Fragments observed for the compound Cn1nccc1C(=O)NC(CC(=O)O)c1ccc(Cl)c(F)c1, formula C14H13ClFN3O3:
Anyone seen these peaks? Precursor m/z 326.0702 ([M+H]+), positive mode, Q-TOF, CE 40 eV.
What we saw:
strong (>30%): 83.0611 [C4H7N2+] 109.0400 [C5H5N2O+] 126.0664 [C5H8N3O+] 131.0064 [C6H5ClF+] 159.0013 183.9965 [C8H4ClFNO+] 266.0495 [C12H10ClFN3O+]
medium (5-30%): 94.0403 [C4H4N3+] 95.0303 [C6H4F+] 152.0458 [C6H6N3O2+] 158.0172 [C7H6ClFN+]
weak (<5%): 326.0700 [C14H14ClFN3O3+]
Ion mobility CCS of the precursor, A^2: 179.7
